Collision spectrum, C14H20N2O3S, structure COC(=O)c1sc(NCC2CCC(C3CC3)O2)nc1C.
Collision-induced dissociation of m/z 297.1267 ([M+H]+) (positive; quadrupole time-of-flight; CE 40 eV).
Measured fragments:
79.0546 47 C6H7+
81.0703 28 C6H9+
158.0276 15 C6H8NO2S+
173.0384 30
185.0387 100 C7H9N2O2S+
197.0386 16 C8H9N2O2S+
211.0539 26 C9H11N2O2S+
215.0490 16 C8H11N2O3S+
